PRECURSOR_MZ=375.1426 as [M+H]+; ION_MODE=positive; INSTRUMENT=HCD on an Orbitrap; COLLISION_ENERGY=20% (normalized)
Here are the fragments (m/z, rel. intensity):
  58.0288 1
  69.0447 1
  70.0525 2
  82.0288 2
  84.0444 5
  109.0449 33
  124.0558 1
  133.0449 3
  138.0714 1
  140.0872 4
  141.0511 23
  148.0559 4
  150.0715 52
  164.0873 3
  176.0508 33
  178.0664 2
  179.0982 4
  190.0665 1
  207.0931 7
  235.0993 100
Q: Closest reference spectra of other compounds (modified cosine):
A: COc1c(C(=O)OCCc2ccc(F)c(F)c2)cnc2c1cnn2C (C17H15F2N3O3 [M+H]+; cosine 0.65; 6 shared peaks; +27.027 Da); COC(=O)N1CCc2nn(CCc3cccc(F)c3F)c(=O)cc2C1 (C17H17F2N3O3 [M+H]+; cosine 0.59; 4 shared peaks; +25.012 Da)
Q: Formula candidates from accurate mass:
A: C19H17F3N4O (-0.3 ppm), C13H19FN6O6 (+0.8 ppm), C10H24Cl2N8O3 (+1.3 ppm); 53 CHNOPSFCl formulas within 5 ppm
Q: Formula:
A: C19H17F3N4O
Q: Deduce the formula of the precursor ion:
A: C19H18F3N4O+
Q: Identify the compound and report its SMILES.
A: CC(c1ccc(F)c(F)c1)N(C)C(=O)c1cn(Cc2cccc(F)c2)nn1
